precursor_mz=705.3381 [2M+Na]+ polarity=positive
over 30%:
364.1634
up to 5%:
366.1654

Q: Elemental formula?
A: C19H23N3O3
Q: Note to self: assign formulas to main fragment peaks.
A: 364.1634 C19H23N3NaO3+
Q: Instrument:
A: Bruker timsTOF Pro 2
Q: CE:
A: 40 eV
Q: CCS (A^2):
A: 249.6
